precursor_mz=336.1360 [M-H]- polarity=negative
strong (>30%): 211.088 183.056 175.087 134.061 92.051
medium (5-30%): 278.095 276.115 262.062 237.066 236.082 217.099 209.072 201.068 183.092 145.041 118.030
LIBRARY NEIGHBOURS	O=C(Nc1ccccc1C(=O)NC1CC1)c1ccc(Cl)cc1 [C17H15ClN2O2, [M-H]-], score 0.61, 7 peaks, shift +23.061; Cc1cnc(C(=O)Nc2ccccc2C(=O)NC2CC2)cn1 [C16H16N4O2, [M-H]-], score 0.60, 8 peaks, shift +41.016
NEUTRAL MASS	337.1426
FORMULA	C19H19N3O3
FRAGMENTS	211.088 C13H11N2O-; 183.056 C11H7N2O-; 175.087 C10H11N2O-; 134.061 C8H8NO-; 92.051 C6H6N-
SMILES	CC(=O)Nc1cccc(C(=O)Nc2ccccc2C(=O)NC2CC2)c1
INSTRUMENT	Bruker timsTOF Pro 2
COLLISION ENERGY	40 eV
CCS	183.3
